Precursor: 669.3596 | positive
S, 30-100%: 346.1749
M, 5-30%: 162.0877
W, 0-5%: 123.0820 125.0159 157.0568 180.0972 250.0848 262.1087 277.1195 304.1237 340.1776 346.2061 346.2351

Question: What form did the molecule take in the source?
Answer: [2M+Na]+
Question: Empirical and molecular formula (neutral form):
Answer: C16H25N3O4
Question: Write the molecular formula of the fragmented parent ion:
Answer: C32H50N6NaO8+
Question: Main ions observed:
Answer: 346.1749 C16H25N3NaO4+, 123.0820 C8H11O+
Question: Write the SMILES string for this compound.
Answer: CC(C)c1noc(CCC(=O)N2CCCCC2CCC(=O)O)n1
Question: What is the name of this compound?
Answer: 3-(1-{3-[3-(propan-2-yl)-1,2,4-oxadiazol-5-yl]propanoyl}piperidin-2-yl)propanoic acid
Question: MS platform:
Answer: Bruker timsTOF Pro 2
Question: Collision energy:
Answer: 60 eV
Question: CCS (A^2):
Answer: 246.2
